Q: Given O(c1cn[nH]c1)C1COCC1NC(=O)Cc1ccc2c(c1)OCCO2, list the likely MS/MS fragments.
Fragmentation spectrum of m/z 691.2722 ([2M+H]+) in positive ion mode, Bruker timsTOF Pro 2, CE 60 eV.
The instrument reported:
tall (above 30% of base peak) | 149.060 [C9H9O2+] / 170.093 [C7H12N3O2+]
medium (5-30%) | 135.056 [C7H7N2O+] / 143.082 [C6H11N2O2+] / 153.066 [C7H9N2O2+] / 346.139 [C17H20N3O5+]
short (below 5%) | 85.040 [C3H5N2O+] / 86.061 [C4H8NO+] / 123.056 [C6H7N2O+] / 132.083 / 141.065 [C6H9N2O2+] / 174.091 [C11H12NO+]
